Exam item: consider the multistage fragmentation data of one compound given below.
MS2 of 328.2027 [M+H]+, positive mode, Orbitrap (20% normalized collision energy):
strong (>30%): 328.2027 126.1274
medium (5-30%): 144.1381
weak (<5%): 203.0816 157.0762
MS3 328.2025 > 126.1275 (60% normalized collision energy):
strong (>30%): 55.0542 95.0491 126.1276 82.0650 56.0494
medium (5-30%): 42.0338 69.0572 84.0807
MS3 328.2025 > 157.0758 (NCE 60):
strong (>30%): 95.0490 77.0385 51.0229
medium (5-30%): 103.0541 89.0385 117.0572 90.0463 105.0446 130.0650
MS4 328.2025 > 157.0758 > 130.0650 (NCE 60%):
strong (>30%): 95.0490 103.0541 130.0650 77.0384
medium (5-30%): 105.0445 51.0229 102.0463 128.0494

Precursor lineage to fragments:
C19H26N3O2+ -(C11H10N2O2)-> C8H16N+
C19H26N3O2+ -(C9H17NO2)-> C10H9N2+ -(CHN)-> C9H8N+
1. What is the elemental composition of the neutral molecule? C19H25N3O2
2. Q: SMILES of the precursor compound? CCC1(CO)CCN(C(=O)Cc2ccn(-c3ccccc3)n2)CC1
